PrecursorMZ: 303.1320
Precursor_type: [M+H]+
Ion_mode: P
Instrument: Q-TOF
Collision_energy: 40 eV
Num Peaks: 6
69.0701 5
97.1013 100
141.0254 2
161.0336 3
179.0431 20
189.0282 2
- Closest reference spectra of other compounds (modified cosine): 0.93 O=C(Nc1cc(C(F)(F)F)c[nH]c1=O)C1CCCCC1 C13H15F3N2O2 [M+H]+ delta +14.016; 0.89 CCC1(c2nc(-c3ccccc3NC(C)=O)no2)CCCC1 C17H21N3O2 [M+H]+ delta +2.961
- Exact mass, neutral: 302.1242
- What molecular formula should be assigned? C14H17F3N2O2
- Fragmentation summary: 179.0431 C6H6F3N2O+; 97.1013 C7H13+; 69.0701 C5H9+
- Degree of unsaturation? 6
- Report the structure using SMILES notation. CC1CCCC(C(=O)Nc2cc(C(F)(F)F)c[nH]c2=O)C1
